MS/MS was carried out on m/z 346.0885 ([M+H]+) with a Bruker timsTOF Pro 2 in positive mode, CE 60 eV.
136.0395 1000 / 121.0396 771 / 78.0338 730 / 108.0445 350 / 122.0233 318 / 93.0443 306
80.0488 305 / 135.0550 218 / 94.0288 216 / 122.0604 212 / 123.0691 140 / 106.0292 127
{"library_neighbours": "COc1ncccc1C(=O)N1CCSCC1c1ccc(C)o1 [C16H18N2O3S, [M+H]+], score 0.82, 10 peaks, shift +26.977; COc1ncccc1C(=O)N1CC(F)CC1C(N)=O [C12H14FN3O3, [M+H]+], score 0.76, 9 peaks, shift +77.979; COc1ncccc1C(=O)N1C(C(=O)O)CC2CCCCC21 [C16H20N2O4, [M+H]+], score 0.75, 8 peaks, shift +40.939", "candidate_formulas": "C13H19N3O4S2 (-1.4 ppm), C13H17ClFN5OS (-4.1 ppm), C8H16F5N3O4S (+8.9 ppm); 87 CHNOPSFCl formulas within 10 ppm", "formula": "C13H19N3O4S2", "smiles": "C(=O)(NCCS(=O)(=O)N1CCSCC1)c1cccnc1OC"}
